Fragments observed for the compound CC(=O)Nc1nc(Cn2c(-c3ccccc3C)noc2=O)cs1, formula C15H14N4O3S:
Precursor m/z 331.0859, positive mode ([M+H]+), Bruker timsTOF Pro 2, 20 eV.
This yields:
113.0177:18%,155.0285:100%,245.0867:4%,289.0762:9%,331.0879:15%
